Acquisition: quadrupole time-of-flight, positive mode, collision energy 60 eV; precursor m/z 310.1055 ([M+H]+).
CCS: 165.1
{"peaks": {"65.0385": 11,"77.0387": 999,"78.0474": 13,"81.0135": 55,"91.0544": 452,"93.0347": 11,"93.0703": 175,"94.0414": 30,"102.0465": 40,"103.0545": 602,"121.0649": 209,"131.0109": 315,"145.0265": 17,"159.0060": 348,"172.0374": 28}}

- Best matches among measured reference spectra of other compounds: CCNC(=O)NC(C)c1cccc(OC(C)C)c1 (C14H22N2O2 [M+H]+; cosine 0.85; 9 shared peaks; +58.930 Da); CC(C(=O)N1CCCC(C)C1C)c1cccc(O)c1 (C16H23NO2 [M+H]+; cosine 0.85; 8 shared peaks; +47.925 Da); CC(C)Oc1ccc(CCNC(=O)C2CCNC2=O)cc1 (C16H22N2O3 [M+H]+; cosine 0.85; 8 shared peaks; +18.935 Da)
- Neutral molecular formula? C16H14F3NO2
- Main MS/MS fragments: 159.0060 C7H2F3O+, 131.0109 C6H2F3+, 121.0649 C8H9O+, 103.0545 C8H7+, 102.0465 C8H6+, 93.0703 C7H9+, 91.0544 C7H7+, 77.0387 C6H5+
- Predicted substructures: amide; phenol; benzene ring; aryl fluoride
- Assigned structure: CC(c1cccc(O)c1)N(C)C(=O)c1ccc(F)c(F)c1F
